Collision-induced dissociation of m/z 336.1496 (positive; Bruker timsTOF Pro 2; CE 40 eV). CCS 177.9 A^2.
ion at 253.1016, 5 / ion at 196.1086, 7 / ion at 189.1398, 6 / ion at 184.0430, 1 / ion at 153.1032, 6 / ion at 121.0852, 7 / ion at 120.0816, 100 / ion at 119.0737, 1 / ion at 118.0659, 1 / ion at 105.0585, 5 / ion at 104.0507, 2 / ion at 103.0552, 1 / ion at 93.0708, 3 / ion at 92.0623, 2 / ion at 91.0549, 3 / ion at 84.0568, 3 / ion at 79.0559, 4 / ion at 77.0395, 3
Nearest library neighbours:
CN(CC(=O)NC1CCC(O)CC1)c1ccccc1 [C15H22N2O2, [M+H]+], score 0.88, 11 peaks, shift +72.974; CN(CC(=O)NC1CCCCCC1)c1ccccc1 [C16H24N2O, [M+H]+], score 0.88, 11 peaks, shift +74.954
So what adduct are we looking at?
[M+H]+
Q: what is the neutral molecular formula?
C15H21N5O2S
Which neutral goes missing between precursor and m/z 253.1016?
C3H5N3
Notable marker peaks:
77.0395 = phenyl
Identify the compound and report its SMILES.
CN(C)c1cccc(S(=O)(=O)N2CCCC2c2nncn2C)c1
